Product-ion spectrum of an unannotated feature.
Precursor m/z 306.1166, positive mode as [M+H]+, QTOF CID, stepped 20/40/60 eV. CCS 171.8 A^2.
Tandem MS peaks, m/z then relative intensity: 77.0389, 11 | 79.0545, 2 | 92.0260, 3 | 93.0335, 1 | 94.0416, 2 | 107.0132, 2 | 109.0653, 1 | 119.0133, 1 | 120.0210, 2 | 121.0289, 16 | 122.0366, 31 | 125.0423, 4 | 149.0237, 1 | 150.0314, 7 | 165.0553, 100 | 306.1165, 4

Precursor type [M+H]+; M(neutral) = 306.1166 - 1.0073 = 305.1093 Da.
Of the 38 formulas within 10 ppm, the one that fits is C16H19NO3S (+2.5 ppm, RDBE 8).
How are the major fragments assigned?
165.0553 C9H9O3+, loss of C7H11NS
150.0314 C8H6O3+, loss of C8H14NS
122.0366 C7H6O2+, loss of C9H14NOS
121.0289 C7H5O2+, loss of C9H15NOS
77.0389 C6H5+, loss of C10H15NO3S; phenyl
Fragmentation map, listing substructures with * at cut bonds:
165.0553 *C(=O)c1cccc(OC)c1OC
So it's O=C(Nc1sc(C)c(C)c1C)c1cccc(OC)c1OC, which fits C16H19NO3S.
